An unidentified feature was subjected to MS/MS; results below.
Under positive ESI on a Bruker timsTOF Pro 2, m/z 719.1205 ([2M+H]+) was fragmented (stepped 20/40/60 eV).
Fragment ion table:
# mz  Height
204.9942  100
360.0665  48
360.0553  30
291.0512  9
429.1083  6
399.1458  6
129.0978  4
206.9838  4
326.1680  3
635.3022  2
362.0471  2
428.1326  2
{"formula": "C14H12F3N3O3S", "smiles": "O=C(c1ccc(SC(F)(F)F)cc1)N1CCOCC1c1ncon1"}
